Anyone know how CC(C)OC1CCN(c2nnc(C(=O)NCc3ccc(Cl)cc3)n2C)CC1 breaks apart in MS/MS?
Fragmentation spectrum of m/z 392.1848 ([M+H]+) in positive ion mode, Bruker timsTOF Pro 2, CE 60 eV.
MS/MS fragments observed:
111.067|100 (C4H7N4+)
125.016|77 (C7H6Cl+)
278.081|45 (C12H13ClN5O+)
137.083|29
304.096|10 (C14H15ClN5O+)
82.040|8 (C3H4N3+)
165.115|5
83.061|4
89.039|4 (C7H5+)
110.071|3
109.077|3
